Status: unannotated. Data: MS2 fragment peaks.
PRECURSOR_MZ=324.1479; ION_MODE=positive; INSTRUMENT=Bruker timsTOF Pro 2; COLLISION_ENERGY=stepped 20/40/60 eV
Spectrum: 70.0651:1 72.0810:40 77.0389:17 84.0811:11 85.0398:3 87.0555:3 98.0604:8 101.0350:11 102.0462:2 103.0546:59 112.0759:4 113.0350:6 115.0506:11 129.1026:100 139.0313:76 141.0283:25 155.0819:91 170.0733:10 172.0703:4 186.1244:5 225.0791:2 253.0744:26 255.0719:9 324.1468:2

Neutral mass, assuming [M+H]+: 324.1479 - 1.0073 = 323.1406 Da.
Mass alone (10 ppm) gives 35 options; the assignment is C16H22ClN3O2, error +1.8 ppm, RDBE 7.
MS2 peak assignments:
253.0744 C12H14ClN2O2+, loss of pyrrolidine (C4H9N)
155.0819 C7H11N2O2+, loss of C9H12ClN
139.0313 C8H8Cl+, loss of C8H15N3O2
129.1026 C6H13N2O+, loss of C10H10ClNO
103.0546 C8H7+, loss of C8H16ClN3O2
101.0350 C3H5N2O2+, loss of C13H18ClN
84.0811 C5H10N+, loss of C11H13ClN2O2
77.0389 C6H5+, loss of C10H18ClN3O2; phenyl
72.0810 C4H10N+, loss of C12H13ClN2O2
Possible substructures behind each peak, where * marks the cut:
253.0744 *C(=O)CNC(=O)N(C)C(C)c1cccc(Cl)c1
155.0819 *C(=O)NCC(=O)N1CCCC1
139.0313 *C(C)c1cccc(Cl)c1
129.1026 *NCC(=O)N1CCCC1
Conclusion: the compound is CC(c1cccc(Cl)c1)N(C)C(=O)NCC(=O)N1CCCC1, formula C16H22ClN3O2.
